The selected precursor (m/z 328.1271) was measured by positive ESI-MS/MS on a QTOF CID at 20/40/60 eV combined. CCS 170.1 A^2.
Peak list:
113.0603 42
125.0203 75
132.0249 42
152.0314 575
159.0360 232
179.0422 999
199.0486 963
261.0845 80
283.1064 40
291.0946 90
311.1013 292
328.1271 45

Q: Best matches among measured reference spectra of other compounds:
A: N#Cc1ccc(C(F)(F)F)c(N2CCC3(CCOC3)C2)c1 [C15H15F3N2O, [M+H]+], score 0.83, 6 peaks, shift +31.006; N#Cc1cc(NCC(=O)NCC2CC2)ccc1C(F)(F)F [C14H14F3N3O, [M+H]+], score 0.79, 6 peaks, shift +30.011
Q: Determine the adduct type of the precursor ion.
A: [M+H]+
Q: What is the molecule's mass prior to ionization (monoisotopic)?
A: 327.1195
Q: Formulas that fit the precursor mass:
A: C15H16F3N3O2 (+1.1 ppm), C10H14FN9O3 (-1.7 ppm), C14H22N3O2PS (+8.5 ppm), C14H24Cl2FNO2 (+9.2 ppm), C10H14F5N7 (-10.0 ppm); 53 CHNOPSFCl formulas within 10 ppm
Q: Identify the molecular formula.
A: C15H16F3N3O2
Q: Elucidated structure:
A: N#Cc1ccc(C(F)(F)F)c(NCC2(C(N)=O)CCOCC2)c1
